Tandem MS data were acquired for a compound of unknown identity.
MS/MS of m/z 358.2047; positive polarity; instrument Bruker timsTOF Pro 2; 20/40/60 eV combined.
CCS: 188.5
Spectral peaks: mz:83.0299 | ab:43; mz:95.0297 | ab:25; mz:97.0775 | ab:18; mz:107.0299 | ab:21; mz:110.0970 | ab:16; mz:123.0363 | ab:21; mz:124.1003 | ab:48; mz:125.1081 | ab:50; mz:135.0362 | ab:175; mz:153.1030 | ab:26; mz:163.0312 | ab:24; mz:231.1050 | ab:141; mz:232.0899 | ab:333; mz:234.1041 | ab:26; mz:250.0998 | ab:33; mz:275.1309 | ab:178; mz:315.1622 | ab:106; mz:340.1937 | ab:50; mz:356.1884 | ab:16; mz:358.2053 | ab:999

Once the [M+H]+ adduct is accounted for, M = 358.2047 - 1.0073 = 357.1974 Da.
A 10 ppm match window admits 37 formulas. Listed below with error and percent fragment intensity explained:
C13H32ClN5O2S +2.5 ppm, 76%
C19H24FN5O +2.6 ppm, 82%
C12H32N5O3PS +3.0 ppm, 75%
C11H28FN7O3S +4.4 ppm, 75%
C22H23N5 +5.8 ppm, 73%
m/z 95.0297 fits C19H24FN5O (as C6H4F+) and rules out C13H32ClN5O2S.
Most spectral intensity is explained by C19H24FN5O; it sits at +2.6 ppm with RDBE 10.
Main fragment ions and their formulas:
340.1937 C19H23FN5+, loss of water (H2O)
315.1622 C17H20FN4O+, loss of C2H5N
275.1309 C14H16FN4O+, loss of C5H9N
250.0998 C15H12N3O+, loss of C4H13FN2
232.0899 C12H11FN3O+, loss of C7H14N2
231.1050 C12H12FN4+, loss of C7H13NO
125.1081 C7H13N2+, loss of C12H12FN3O
Annotation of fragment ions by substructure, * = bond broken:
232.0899 *C(=O)c1nc(CCC)n(-c2ccccc2F)n1
125.1081 *N1CCN2CCCC2C1
With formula C19H24FN5O, the structure that explains the spectrum is N12CCCC1CN(C(=O)c1nc(CCC)n(-c3ccccc3F)n1)CC2.
